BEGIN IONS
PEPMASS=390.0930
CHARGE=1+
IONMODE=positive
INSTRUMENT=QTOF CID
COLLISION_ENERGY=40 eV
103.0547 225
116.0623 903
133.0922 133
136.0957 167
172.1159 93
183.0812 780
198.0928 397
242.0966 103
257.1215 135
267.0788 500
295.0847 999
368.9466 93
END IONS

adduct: [M+H]+
formula: C20H20ClNO3S
smiles: Cc1c(CS(C)(=O)=O)cccc1NCc1ccc(-c2ccccc2Cl)o1
name: N-{[5-(2-chlorophenyl)furan-2-yl]methyl}-3-(methanesulfonylmethyl)-2-methylaniline
